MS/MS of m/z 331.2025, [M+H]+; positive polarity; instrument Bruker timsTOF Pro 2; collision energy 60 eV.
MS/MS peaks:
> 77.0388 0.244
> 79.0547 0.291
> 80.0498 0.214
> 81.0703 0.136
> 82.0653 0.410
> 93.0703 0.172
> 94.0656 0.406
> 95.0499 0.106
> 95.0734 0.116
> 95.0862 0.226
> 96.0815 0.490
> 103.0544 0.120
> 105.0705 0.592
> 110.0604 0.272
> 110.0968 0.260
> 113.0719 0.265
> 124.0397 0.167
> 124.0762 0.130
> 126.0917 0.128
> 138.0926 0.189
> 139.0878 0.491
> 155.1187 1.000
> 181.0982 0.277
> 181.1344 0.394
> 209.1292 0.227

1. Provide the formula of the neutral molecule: C19H26N2O3
2. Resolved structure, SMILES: c1cc(OCCC(=O)N2CCC3(CC2)CNC(=O)C3)cc(C)c1C
